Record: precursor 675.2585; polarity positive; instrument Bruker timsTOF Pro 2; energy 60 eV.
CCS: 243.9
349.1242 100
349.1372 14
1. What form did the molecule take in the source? [2M+Na]+
2. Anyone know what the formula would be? C15H17F3N4O
3. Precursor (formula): C30H34F6N8NaO2+
